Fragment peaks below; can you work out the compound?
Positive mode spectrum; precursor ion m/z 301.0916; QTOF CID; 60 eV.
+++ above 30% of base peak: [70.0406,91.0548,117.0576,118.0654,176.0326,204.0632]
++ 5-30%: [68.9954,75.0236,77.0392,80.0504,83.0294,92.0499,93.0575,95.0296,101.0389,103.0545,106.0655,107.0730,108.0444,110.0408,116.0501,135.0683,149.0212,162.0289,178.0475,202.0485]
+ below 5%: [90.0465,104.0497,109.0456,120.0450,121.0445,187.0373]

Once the [M+H]+ adduct is accounted for, M = 301.0916 - 1.0073 = 300.0843 Da.
Formula: C12H11F3N4O2, +3.0 ppm, RDBE 8 (one of 47 candidates at 10 ppm).
Annotated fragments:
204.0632 C9H9F3NO+, loss of C3H3N3O
202.0485 C9H7F3NO+, loss of C3H5N3O
178.0475 C7H7F3NO+, loss of C5H5N3O
176.0326 C7H5F3NO+, loss of C5H7N3O
118.0654 C8H8N+, loss of C4H4F3N3O2
108.0444 C6H6NO+, loss of C6H6F3N3O
92.0499 C6H6N+, loss of C6H6F3N3O2
70.0406 C2H4N3+, loss of C10H8F3NO2
68.9954 CF3+, loss of C11H12N4O2
Portions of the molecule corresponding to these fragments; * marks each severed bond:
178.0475 *Nc1ccc(OC(F)(F)F)cc1
176.0326 *Nc1ccc(OC(F)(F)F)cc1
108.0444 *Nc1ccc(O*)cc1
92.0499 *Nc1ccc(*)cc1
Assigned: 2-(1H-1,2,4-triazol-1-yl)-N-[4-(trifluoromethoxy)phenyl]propanamide / C12H11F3N4O2 / c1(OC(F)(F)F)ccc(NC(=O)C(C)n2cncn2)cc1
